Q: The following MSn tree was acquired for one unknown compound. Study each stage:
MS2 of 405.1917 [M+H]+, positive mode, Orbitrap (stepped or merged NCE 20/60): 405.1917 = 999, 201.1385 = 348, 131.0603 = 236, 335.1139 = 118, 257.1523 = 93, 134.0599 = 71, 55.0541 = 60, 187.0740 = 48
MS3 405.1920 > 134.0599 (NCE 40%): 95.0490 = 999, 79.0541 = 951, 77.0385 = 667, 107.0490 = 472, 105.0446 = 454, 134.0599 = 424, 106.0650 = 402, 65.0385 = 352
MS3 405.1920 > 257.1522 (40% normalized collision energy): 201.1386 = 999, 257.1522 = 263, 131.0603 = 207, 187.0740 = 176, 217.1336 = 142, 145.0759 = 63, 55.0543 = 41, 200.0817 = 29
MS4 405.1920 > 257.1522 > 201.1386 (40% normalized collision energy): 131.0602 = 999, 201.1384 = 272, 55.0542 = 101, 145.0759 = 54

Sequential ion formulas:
C23H25N4O3+ -(C15H17N3O2)-> C8H8NO+
C23H25N4O3+ -(C8H6NO2)-> C15H19N3O+
formula	C23H24N4O3
name	4-({3-[4-(4-METHYLPIPERIDIN-1-YL)PHENYL]-1,2,4-OXADIAZOL-5-YL}METHYL)-3,4-DIHYDRO-2H-1,4-BENZOXAZIN-3-ONE
smiles	CC1CCN(c2ccc(-c3noc(CN4C(=O)COc5ccccc54)n3)cc2)CC1
